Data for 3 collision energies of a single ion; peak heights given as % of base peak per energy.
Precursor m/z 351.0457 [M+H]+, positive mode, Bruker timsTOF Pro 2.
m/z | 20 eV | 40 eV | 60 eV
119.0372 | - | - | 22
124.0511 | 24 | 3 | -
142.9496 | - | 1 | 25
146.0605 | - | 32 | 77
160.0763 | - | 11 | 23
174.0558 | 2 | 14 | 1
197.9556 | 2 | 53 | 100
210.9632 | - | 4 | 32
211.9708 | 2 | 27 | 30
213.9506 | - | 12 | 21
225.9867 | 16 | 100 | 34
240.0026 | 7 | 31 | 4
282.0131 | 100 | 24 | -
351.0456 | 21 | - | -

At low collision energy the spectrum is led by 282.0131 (C12H13BrNO2+); at high energy, 197.9556 (C7H5BrNO+) takes over.
fragments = 282.0131 C12H13BrNO2+, 240.0026 C10H11BrNO+, 225.9867 C9H9BrNO+, 213.9506 C7H5BrNO2+, 211.9708 C8H7BrNO+, 197.9556 C7H5BrNO+, 174.0558 C10H8NO2+, 160.0763 C10H10NO+
formula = C14H15BrN4O2
smiles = CC1CN(C(=O)CCn2ccnn2)c2cc(Br)ccc2O1
